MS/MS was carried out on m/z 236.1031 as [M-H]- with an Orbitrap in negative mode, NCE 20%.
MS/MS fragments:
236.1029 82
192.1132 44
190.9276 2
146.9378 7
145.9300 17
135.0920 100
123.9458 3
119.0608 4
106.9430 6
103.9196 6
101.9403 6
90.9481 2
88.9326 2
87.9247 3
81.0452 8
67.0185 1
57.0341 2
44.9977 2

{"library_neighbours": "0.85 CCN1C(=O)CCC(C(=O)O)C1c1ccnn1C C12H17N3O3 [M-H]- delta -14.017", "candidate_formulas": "C6H16ClN7O (-0.5 ppm), C9H17F2N3S (-3.2 ppm), C11H18ClF2N (+3.3 ppm), C11H15N3O3 (-4.1 ppm)", "formula": "C11H15N3O3", "smiles": "CN1C(=O)CCC(C(=O)O)C1c1ccnn1C"}
